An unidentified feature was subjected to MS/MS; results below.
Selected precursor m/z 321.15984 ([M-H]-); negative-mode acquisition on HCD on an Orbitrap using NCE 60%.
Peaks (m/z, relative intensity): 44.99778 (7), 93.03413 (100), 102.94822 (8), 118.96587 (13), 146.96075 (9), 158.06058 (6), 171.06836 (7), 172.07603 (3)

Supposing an [M-H]- ion, M works out to 321.15984 + 1.0073 = 322.1671 Da.
Of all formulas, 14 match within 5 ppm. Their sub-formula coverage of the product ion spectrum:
C15H23ClN6 -0.5 ppm, 76%
C13H19FN8O +1.6 ppm, 76%
C10H20F2N8O2 -1.9 ppm, 76%
C20H22N2O2 -3.1 ppm, 80%
C13H27N2O5P +4.2 ppm, 74%
Scoring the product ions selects C20H22N2O2 (mass error -3.1 ppm, RDBE 11).
Fragment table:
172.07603 C11H10NO-, loss of C9H11NO
171.06836 C11H9NO-, loss of C9H12NO
158.06058 C10H8NO-, loss of C10H13NO
93.03413 C6H5O-, loss of C14H16N2O
Substructure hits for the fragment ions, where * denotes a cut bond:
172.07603 *Cc1cc(=O)c2cc(C)ccc2[nH]1
171.06836 *Cc1cc(=O)c2cc(C)ccc2[nH]1
158.06058 *c1cc(=O)c2cc(C)ccc2[nH]1
93.03413 *Oc1ccccc1
Identified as Cc1ccc2[nH]c(CNCCCOc3ccccc3)cc(=O)c2c1 (molecular formula C20H22N2O2).
